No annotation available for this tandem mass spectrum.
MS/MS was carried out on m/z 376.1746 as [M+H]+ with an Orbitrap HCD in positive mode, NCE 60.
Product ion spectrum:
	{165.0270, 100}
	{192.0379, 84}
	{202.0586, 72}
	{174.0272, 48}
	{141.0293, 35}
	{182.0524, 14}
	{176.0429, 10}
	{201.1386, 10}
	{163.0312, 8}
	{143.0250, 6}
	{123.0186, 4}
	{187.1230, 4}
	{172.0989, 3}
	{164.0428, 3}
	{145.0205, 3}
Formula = C19H20F3N5
Smiles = CC(C)(C)c1nc2ccccc2n1C1CN(c2nccc(C(F)(F)F)n2)C1
